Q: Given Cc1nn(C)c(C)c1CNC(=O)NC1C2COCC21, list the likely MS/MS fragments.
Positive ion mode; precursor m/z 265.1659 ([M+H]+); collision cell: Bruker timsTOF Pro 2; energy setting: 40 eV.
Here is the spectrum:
High [above 30% of base peak]	123.092 [C7H11N2+],166.098 [C8H12N3O+]
Mid [5-30%]	109.076 [C6H9N2+],111.092 [C6H11N2+]
Ion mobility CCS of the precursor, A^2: 166.5
